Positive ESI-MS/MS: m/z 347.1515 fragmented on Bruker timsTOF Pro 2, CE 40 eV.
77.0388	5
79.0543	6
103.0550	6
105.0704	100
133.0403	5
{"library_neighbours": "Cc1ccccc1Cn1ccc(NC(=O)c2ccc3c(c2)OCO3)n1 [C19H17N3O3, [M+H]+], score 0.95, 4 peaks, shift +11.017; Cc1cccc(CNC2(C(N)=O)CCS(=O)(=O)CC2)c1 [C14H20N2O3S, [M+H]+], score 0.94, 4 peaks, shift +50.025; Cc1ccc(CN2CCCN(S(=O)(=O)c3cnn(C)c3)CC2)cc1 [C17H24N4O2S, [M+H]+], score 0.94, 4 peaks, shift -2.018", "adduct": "[M+H]+", "candidate_formulas": "C9H23FN6O5S (+2.2 ppm), C13H23F4N2O2P (+2.6 ppm), C20H18N4O2 (+3.6 ppm), C9H26N6O4S2 (-4.3 ppm), C15H19ClN8 (+6.1 ppm); 71 CHNOPSFCl formulas within 10 ppm", "formula": "C20H18N4O2", "diagnostic_ions": "77.0388 = phenyl", "smiles": "Cc1ccc(Cn2cccc(NC(=O)c3cc(C#N)cn3C)c2=O)cc1"}
